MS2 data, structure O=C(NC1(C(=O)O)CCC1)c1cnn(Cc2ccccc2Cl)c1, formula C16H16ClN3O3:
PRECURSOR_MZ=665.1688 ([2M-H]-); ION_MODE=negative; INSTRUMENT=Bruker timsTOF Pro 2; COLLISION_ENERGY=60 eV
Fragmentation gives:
* 125.016 → 6
* 149.070 → 2
* 164.027 → 5
* 191.038 → 52
* 224.082 → 6
* 260.060 → 100
* 286.040 → 8
* 288.092 → 30
* 304.050 → 22
Ion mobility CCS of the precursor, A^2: 248.2
